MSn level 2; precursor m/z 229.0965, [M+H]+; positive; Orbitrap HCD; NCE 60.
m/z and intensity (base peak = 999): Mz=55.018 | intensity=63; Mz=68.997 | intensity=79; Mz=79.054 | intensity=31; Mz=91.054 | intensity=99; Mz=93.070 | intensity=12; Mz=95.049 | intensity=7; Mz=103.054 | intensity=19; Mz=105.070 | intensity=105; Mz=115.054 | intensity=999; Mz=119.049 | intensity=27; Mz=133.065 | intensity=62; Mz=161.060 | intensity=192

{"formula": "C13H12N2O2", "smiles": "O=C(O)C=Cc1ccc(Cn2ccnc2)cc1", "name": "ozagrel"}
